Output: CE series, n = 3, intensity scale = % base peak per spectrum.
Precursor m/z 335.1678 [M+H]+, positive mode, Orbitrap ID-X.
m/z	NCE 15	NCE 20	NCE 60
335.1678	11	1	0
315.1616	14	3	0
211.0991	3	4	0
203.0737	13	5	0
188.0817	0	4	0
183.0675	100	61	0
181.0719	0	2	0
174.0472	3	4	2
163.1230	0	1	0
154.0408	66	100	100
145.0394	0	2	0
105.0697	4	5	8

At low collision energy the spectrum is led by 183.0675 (C7H8FN4O+); at high energy, 154.0408 (C6H5FN3O+) takes over.
FRAGMENTS	315.1616 C17H20FN4O+, 203.0737 C7H9F2N4O+, 183.0675 C7H8FN4O+, 154.0408 C6H5FN3O+
FORMULA	C17H20F2N4O
SMILES	Cn1ncc(NC(=O)N2CC(C)(C)C2c2ccccc2)c1C(F)F
